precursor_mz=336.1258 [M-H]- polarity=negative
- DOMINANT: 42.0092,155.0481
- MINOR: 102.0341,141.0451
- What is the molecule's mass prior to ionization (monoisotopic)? 337.1327
- Formulas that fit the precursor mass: C21H15N5 (+1.0 ppm), C8H22F2N5O5P (+1.2 ppm), C15H22F3NO2S (+2.2 ppm), C18H16FN5O (-2.4 ppm), C12H21ClF5N3 (-4.0 ppm); 26 CHNOPSFCl formulas within 5 ppm
- Chemical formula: C21H15N5
- Rings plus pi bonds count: 17
- Structure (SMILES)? c1cc(-c2ccccc2)ccc1-n1nnnc1-c1c[nH]c2ccccc12
- Instrument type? Orbitrap ID-X
- Energy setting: NCE 60%
